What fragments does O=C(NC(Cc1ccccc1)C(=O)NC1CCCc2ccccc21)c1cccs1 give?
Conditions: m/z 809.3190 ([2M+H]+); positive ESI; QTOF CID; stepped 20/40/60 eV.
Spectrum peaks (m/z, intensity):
big peaks [above 30% of base peak]: 131.0864 [C10H11+] / 230.0647 [C13H12NOS+] / 258.0593 [C14H12NO2S+] / 275.0851 [C14H15N2O2S+] / 405.1633 [C24H25N2O2S+]
mid-size peaks [5-30%]: 110.9906 [C5H3OS+] / 148.1129 [C10H14N+]
small peaks [below 5%]: 91.0550 [C7H7+]
CCS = 277.4
